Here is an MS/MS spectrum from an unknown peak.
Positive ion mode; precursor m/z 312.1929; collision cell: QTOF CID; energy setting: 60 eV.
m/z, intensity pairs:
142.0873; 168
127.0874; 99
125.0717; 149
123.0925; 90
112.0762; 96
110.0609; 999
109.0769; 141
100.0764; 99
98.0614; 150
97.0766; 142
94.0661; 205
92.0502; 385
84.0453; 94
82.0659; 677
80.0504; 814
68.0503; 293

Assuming [M+H]+, what neutral mass results? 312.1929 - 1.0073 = 311.1856 Da.
Mass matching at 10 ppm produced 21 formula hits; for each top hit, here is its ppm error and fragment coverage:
C16H21N7 -0.7 ppm, 60%
C15H25N3O4 +3.6 ppm, 100%
C13H22FN7O -4.4 ppm, 96%
C15H26ClN5 -6.6 ppm, 60%
C20H25NO2 -9.3 ppm, 87%
m/z 142.0873 cannot arise from C13H22FN7O, but from C15H25N3O4 it is readily C7H12NO2+.
Fragment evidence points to C15H25N3O4; deviation +3.6 ppm, 5 rings plus double bonds.
Annotated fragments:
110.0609 C6H8NO+, loss of C9H18N2O3
92.0502 C6H6N+, loss of C9H20N2O4
82.0659 C5H8N+, loss of C10H18N2O4
80.0504 C5H6N+, loss of C10H20N2O4
68.0503 C4H6N+, loss of C11H20N2O4
Everything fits COCC1CC(OC)CN1C(=O)COc1c(C)nn(C)c1C, a C15H25N3O4 molecule.
